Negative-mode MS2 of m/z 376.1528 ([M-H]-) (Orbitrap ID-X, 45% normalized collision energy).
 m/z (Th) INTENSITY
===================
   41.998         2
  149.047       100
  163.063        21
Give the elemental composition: C19H19N7O2. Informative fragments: 41.998 = cyanate. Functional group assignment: amide, benzene ring, pyrazole, pyrimidine. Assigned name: N-(1-benzyl-3-methyl-1H-pyrazol-5-yl)-2-{1-methyl-4-oxo-1H,4H,5H-pyrazolo[3,4-d]pyrimidin-5-yl}acetamide. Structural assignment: Cc1cc(NC(=O)Cn2cnc3c(cnn3C)c2=O)n(Cc2ccccc2)n1.
